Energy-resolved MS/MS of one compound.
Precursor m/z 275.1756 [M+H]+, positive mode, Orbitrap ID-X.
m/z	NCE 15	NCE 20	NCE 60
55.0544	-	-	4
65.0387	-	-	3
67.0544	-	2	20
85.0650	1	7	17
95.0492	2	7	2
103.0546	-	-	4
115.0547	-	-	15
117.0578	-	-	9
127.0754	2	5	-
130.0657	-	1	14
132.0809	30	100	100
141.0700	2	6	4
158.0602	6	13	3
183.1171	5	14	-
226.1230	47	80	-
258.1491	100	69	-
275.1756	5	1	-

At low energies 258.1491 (C16H20NO2+) dominates the spectrum; 132.0809 (C9H10N+) does so at high energies.
fragments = 258.1491 C16H20NO2+, 226.1230 C15H16NO+, 158.0602 C10H8NO+, 132.0809 C9H10N+, 130.0657 C9H8N+, 115.0547 C9H7+, 85.0650 C5H9O+, 67.0544 C5H7+
formula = C16H22N2O2
smiles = COC1(CC(=O)NC2Cc3ccccc3C2N)CCC1
